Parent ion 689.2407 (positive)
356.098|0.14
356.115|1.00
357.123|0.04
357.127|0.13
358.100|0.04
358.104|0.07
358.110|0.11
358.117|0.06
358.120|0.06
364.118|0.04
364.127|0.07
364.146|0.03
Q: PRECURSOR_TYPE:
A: [2M+Na]+
Q: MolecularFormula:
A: C17H20ClN3O2
Q: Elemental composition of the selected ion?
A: C34H40Cl2N6NaO4+
Q: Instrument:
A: Bruker timsTOF Pro 2
Q: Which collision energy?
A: 20 eV
Q: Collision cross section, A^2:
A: 254.2
